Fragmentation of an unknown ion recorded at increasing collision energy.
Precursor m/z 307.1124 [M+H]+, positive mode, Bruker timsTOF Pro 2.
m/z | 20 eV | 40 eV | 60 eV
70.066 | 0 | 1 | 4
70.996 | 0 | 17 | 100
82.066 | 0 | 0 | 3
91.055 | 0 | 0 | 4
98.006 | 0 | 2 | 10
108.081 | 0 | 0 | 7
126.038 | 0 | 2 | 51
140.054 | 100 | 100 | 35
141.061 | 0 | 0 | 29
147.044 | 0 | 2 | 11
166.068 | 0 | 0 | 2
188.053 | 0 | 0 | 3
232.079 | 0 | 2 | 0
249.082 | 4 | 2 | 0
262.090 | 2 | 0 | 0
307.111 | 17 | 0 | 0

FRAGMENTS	147.044 C9H7O2+, 141.061 C7H11NS+, 140.054 C7H10NS+, 126.038 C6H8NS+, 98.006 C4H4NS+
FORMULA	C15H18N2O3S
SMILES	CC(C)c1nc(COc2ccc(OCC(N)=O)cc2)cs1
NAME	2-(4-{[2-(propan-2-yl)-1,3-thiazol-4-yl]methoxy}phenoxy)acetamide
